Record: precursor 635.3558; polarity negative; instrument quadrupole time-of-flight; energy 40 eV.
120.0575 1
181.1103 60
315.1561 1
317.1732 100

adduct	[2M-H]-
formula	C15H22N6O2
precursor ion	C30H43N12O4-
fragments	317.1732 C15H21N6O2-; 181.1103 C8H13N4O-
smiles	Cc1cc(C)n(CC(=O)N(C)CC2OCCC2c2ncn[nH]2)n1
name	2-(3,5-dimethyl-1H-pyrazol-1-yl)-N-methyl-N-{[(2S,3S)-3-(1H-1,2,4-triazol-5-yl)oxolan-2-yl]methyl}acetamide
